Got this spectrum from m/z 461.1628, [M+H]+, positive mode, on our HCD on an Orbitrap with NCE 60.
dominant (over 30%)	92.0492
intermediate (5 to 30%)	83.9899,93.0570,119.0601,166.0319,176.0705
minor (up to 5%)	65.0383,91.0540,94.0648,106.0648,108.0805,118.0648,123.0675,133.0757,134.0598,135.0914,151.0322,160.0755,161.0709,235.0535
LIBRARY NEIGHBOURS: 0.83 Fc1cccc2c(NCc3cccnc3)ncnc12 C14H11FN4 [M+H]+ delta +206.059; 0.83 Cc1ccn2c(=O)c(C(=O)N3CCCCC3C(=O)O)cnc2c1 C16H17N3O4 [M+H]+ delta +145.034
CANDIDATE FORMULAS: C16H30ClFN4O6S (-0.7 ppm), C25H27ClF2N2S (+0.8 ppm), C17H22F6N4O4 (+2.2 ppm), C25H24N4O3S (-3.0 ppm), C21H25F4N2O3P (+3.5 ppm); 140 CHNOPSFCl formulas within 5 ppm
FORMULA: C25H24N4O3S
SMILES: COc1ccc(N2C(=O)C(CC(=O)Nc3cccc(C)c3)N(Cc3ccncc3)C2=S)cc1
